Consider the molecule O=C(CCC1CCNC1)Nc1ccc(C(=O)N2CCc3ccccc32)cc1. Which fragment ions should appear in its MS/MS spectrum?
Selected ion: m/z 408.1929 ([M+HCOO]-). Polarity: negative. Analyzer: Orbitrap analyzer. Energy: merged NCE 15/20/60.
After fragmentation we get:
Major: 362.187
Moderate: 44.998,118.066,120.045,123.032,216.126,237.103
Minor: 122.025
